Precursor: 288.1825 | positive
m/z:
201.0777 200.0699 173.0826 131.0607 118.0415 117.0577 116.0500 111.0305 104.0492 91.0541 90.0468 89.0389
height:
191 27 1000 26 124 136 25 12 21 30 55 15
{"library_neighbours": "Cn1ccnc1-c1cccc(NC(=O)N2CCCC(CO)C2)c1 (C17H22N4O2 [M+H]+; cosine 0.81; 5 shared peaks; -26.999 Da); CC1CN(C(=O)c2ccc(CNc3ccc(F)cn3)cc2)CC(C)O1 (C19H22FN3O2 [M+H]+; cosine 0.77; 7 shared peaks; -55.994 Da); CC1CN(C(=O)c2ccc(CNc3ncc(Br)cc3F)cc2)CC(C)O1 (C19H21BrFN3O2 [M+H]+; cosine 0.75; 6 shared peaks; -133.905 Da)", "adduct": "[M+H]+", "candidate_formulas": "C15H21N5O (+2.1 ppm), C13H26N3O2P (-3.6 ppm), C14H25NO5 (+6.8 ppm), C12H25N5OS (-9.6 ppm); 10 CHNOPSFCl formulas within 10 ppm", "formula": "C15H21N5O", "smiles": "CCN(Cc1ccc(C(=O)Nc2nnc[nH]2)cc1)C(C)C", "name": "4-{[ethyl(propan-2-yl)amino]methyl}-N-(4H-1,2,4-triazol-3-yl)benzamide", "instrument": "Bruker timsTOF Pro 2", "collision_energy": "40 eV", "ccs": "174.7"}
